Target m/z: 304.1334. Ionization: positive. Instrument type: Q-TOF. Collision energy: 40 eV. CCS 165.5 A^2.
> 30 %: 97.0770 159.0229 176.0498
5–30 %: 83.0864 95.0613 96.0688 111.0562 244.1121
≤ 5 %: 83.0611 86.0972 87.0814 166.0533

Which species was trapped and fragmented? [M+H]+. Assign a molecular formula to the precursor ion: C12H22N3O4S+. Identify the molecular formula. C12H21N3O4S. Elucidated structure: Cc1cnn(C)c1S(=O)(=O)NC(CC(=O)O)C(C)(C)C. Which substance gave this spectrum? 3-(1,4-dimethyl-1H-pyrazole-5-sulfonamido)-4,4-dimethylpentanoic acid.
